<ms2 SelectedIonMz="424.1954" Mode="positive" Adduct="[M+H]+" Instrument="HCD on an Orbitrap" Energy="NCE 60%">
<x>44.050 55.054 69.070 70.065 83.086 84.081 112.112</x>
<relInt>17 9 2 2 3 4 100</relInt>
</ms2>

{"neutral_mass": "423.1882", "formula": "C20H24F3N5O2", "precursor_ion": "C20H25F3N5O2+", "fragments": "112.112 C7H14N+, 55.054 C4H7+, 44.050 C2H6N+", "diagnostic_ions": "84.081 = tetrahydropyridinium (piperidine type)", "groups": "amide; tertiary amine; benzene ring; piperidine; pyrazole; aryl fluoride", "smiles": "CC1CCCCN1CC(=O)Nc1ccc(F)c(NC(=O)c2cnn(C)c2C(F)F)c1"}
